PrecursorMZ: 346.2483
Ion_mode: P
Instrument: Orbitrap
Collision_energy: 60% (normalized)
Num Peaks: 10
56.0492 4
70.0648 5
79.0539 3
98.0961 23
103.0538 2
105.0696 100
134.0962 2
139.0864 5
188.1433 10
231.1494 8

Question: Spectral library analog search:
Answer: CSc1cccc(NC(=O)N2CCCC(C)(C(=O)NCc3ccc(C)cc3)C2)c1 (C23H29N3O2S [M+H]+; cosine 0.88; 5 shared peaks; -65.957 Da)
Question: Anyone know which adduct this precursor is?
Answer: [M+H]+
Question: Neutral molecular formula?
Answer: C20H31N3O2
Question: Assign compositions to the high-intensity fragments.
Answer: 231.1494 C14H19N2O+; 188.1433 C13H18N+; 139.0864 C7H11N2O+; 105.0696 C8H9+; 98.0961 C6H12N+
Question: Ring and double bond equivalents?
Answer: 7
Question: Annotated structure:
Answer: CC1(O)CCCN(C(=O)NC2CCN(CCc3ccccc3)CC2)C1
